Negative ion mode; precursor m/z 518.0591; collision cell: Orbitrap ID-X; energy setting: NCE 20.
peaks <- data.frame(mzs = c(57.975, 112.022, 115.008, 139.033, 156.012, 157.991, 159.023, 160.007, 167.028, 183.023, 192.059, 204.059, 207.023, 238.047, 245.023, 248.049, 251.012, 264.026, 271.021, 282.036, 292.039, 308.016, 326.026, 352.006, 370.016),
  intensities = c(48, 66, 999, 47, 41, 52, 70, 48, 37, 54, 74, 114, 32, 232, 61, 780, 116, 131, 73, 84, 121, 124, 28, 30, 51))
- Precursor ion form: [M-H]-
- Proposed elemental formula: C16H21N7O7S3
- Structural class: Lactams / Beta lactams
- What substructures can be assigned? carboxylic acid; amide; lactam; methoxy; primary amine; thioether
- Predicted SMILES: COC1(NC(=O)CSCC(N)C(=O)O)C(=O)N2C(C(=O)O)=C(CSc3nnnn3C)CSC21
- Name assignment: Cefminox
